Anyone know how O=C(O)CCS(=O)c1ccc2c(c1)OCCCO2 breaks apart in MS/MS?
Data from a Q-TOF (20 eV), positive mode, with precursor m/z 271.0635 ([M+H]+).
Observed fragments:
<peaks>
#1 "150.0676","95"
#2 "153.0012","29"
#3 "181.0321","999"
#4 "183.0268","47"
#5 "199.0426","70"
#6 "253.0536","68"
#7 "271.0633","126"
</peaks>
Ion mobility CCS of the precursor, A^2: 156.8
